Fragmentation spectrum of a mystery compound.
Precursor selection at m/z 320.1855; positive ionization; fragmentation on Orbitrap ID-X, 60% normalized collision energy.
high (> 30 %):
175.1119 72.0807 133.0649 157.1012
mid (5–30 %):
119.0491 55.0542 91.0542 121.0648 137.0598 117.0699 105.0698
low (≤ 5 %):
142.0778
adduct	[M+H]+
formula	C18H25NO4
class	Organic acids and derivatives / Carboxylic acids and derivatives
smiles	CC(C)C(NC(=O)Cc1ccc2c(c1)CCC(C)(C)O2)C(=O)O
